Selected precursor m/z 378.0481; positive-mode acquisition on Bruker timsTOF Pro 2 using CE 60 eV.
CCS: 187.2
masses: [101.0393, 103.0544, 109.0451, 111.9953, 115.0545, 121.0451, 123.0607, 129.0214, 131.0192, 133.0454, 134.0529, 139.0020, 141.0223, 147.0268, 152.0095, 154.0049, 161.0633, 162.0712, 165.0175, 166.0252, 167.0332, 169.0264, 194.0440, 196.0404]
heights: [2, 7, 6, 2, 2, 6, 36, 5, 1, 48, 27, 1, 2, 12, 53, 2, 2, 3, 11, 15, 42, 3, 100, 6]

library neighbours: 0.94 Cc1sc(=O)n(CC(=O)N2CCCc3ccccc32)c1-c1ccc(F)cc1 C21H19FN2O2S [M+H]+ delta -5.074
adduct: [M+H]+
formula: C17H13ClFN3O2S
fragments: 194.0440 C10H9FNS+, 129.0214 C5H6ClN2+, 109.0451 C7H6F+
smiles: Cc1sc(=O)n(CC(=O)Nc2ccc(Cl)cn2)c1-c1ccc(F)cc1
name: N-(5-chloropyridin-2-yl)-2-[4-(4-fluorophenyl)-5-methyl-2-oxo-2,3-dihydro-1,3-thiazol-3-yl]acetamide
